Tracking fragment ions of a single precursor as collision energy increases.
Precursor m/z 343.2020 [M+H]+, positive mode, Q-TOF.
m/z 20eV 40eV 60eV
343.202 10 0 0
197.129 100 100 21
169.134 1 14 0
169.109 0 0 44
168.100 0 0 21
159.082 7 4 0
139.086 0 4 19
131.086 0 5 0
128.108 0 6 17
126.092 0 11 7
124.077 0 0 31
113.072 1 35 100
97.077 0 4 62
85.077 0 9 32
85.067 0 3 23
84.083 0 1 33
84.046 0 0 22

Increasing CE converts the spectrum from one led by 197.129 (C10H17N2O2+) to one led by 113.072 (C5H9N2O+).
Q: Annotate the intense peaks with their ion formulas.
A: 197.129 C10H17N2O2+; 169.134 C9H17N2O+; 169.109 C9H15NO2+; 168.100 C9H14NO2+; 139.086 C7H11N2O+; 128.108 C7H14NO+; 126.092 C7H12NO+; 124.077 C7H10NO+
Q: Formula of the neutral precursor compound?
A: C20H26N2O3
Q: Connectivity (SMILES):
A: O=C1C(N2CC=C(c3ccc(O)cc3)CC2)CCN1C1CCOCC1
